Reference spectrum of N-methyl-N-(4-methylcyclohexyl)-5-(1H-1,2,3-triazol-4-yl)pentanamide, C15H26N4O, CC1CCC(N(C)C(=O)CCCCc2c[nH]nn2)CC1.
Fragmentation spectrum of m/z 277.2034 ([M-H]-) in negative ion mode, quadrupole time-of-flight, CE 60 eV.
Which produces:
> 30 %	81.033 [C5H5O-],94.041 [C4H4N3-]
5–30 %	67.031 [C3H3N2-],107.048,150.068 [C7H8N3O-]
≤ 5 %	93.036 [C6H5O-]
